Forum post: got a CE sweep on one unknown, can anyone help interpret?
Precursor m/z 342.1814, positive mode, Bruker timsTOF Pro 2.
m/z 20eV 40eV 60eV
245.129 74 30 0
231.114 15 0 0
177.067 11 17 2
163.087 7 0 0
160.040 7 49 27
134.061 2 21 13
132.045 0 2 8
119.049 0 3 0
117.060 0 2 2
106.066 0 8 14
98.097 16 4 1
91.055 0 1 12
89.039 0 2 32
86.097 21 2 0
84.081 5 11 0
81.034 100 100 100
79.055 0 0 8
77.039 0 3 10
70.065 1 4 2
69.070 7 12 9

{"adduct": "[M+H]+", "formula": "C19H23N3O3", "smiles": "C(=O)(NCc1ccco1)c1cccc(CNC(=O)NC2CC(C)C2)c1"}
